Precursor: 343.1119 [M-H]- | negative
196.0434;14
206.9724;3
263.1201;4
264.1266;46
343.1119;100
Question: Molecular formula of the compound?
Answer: C18H20N2O3S
Question: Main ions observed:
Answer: 264.1266 C17H16N2O-, 196.0434 C9H10NO2S-
Question: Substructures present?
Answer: amide, aniline nitrogen, sulfonamide, benzene ring
Question: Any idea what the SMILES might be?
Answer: CCc1ccc(NC(=O)c2ccc3c(c2)CCN3S(C)(=O)=O)cc1
Question: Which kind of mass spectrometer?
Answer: Orbitrap ID-X
Question: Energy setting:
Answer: NCE 20
